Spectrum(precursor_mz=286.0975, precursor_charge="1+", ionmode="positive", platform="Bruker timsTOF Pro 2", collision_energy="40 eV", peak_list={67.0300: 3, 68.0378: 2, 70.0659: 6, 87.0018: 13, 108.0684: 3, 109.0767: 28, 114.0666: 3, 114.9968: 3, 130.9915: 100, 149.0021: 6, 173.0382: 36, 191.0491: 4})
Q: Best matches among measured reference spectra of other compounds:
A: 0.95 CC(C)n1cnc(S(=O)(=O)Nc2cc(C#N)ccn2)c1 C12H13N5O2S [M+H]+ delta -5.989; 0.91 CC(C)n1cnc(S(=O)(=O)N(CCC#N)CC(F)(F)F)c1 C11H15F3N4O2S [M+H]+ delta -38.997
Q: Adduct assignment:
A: [M+H]+
Q: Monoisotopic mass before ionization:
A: 285.0896
Q: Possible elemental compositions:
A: C10H15N5O3S (+2.3 ppm), C8H17F2N5S2 (+3.1 ppm), C11H8FN9 (+5.5 ppm), C9H19NO7S (+7.0 ppm), C12H16ClN3O3 (+7.7 ppm); 31 CHNOPSFCl formulas within 10 ppm
Q: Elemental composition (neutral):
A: C10H15N5O3S
Q: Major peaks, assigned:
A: 173.0382 C6H9N2O2S+; 130.9915 C3H3N2O2S+; 109.0767 C6H9N2+; 87.0018 C2H3N2S+; 67.0300 C3H3N2+
Q: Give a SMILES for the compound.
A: CCc1nc(NS(=O)(=O)c2cn(C(C)C)cn2)no1
